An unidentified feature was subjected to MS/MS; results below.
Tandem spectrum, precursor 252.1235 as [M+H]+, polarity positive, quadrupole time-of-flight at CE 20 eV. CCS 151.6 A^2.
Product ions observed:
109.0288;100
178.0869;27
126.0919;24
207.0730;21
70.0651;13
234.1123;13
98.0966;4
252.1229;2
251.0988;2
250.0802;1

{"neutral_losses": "C3H6O2 (C3H6O2 (methyl acetate or propionic acid)) to 178.0869", "formula": "C13H17NO4", "smiles": "Cc1ccoc1C(=O)N(CC(C)C(=O)O)C1CC1"}
